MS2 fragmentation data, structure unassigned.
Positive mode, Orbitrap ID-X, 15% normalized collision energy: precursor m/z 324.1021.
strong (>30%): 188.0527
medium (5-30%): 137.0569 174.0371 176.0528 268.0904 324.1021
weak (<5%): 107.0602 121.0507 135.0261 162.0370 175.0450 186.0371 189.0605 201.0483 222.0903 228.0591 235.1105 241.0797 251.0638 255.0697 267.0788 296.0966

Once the [M+H]+ adduct is accounted for, M = 324.1021 - 1.0073 = 323.0948 Da.
Filtering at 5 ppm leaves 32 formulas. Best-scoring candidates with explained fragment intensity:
C7H14F5N7S -1.0 ppm, 91%
C15H13N7S -1.5 ppm, 99%
C9H12F3N7O3 -1.7 ppm, 98%
Fragment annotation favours C15H13N7S, with a -1.5 ppm error and RDBE of 13.
Top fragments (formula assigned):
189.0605 C11H11NS+, loss of C4H3N6
188.0527 C11H10NS+, loss of C4H4N6
176.0528 C10H10NS+, loss of C5H4N6
174.0371 C10H8NS+, loss of C5H6N6
137.0569 C4H5N6+, loss of C11H9NS
Our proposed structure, N(CCc1nc(-c2ccccc2)cs1)c1ccc2nnnn2n1, matches the formula C15H13N7S.
